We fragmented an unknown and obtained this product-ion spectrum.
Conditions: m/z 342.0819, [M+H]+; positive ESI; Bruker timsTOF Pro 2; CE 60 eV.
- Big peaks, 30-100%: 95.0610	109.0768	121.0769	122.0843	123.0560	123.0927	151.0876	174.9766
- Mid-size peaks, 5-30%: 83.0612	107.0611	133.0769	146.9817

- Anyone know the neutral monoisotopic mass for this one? 341.0743
- What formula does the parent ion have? C15H15ClF2N3O2+
- Key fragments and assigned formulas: 174.9766 C7H2ClF2O+; 146.9817 C6H2ClF2+; 122.0843 C7H10N2+; 83.0612 C4H7N2+
- The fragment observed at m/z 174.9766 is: C7H2ClF2O+
- Going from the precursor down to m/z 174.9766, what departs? C8H13N3O
- Neutral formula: C15H14ClF2N3O2
- Determine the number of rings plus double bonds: 9
- Present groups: amide, benzene ring, imidazole, aryl fluoride, aryl chloride
- Deduced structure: Cc1c[nH]c(C2(NC(=O)c3cc(F)c(F)cc3Cl)CCOC2)n1
